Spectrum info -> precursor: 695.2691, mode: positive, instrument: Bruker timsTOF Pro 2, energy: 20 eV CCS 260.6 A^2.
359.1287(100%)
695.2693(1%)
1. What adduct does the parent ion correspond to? [2M+Na]+
2. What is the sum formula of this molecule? C19H17FN4O
